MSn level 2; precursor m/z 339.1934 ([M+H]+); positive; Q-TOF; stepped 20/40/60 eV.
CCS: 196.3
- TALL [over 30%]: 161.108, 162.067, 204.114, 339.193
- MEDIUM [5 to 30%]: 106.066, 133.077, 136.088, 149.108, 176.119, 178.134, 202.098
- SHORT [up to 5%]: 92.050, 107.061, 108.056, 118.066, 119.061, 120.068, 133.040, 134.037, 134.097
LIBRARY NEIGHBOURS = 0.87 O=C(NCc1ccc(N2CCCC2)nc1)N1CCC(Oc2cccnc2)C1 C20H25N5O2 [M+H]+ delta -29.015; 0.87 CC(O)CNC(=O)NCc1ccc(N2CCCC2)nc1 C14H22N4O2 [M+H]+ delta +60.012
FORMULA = C18H22N6O
SMILES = n1cc(CNC(=O)Nc2cnc(C3CC3)nc2)ccc1N1CCCC1
